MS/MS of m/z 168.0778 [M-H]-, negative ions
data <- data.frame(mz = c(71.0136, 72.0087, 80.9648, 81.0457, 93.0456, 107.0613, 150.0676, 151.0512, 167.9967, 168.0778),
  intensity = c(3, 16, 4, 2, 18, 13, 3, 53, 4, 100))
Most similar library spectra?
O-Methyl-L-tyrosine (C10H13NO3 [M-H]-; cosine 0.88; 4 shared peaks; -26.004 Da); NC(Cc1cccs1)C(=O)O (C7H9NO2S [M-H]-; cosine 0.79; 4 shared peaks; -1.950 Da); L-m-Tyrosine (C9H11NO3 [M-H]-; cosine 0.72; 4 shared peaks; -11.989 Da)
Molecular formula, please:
C7H11N3O2
rdbe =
4
Instrument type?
Orbitrap ID-X, MSn scans merged into one pseudo-MS2
Collision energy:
merged NCE 20/30/40/60
